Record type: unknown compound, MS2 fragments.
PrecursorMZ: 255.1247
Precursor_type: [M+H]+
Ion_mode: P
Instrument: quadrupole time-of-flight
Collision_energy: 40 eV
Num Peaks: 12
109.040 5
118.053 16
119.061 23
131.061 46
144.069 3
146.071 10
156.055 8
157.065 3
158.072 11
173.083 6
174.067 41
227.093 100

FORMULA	C14H14N4O
SMILES	c1ccc2ncn(Cc3noc(C4CCC4)n3)c2c1
NAME	1-[(5-cyclobutyl-1,2,4-oxadiazol-3-yl)methyl]-1H-1,3-benzodiazole
